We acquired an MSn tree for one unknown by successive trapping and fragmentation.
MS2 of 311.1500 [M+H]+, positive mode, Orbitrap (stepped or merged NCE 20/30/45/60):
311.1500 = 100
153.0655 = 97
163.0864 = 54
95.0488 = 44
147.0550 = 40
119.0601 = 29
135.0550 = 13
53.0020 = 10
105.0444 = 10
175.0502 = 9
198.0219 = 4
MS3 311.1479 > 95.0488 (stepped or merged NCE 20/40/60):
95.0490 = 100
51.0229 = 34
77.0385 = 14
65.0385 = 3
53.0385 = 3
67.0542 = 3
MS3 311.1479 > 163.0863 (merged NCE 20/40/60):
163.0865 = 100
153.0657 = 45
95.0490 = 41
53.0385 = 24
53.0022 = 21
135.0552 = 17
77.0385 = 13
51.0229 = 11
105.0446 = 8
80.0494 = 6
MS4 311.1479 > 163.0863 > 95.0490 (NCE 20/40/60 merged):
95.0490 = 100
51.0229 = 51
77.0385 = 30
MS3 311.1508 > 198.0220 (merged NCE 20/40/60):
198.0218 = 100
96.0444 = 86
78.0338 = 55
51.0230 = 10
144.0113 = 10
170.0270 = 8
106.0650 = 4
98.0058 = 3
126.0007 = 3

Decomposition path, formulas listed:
C17H19N4O2+ -(C8H8N2O)-> C9H11N2O+
1. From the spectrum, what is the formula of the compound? C17H18N4O2
2. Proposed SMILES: CCn1nc(C2CC2)cc1C(=O)N1CC(=O)Nc2ccccc21
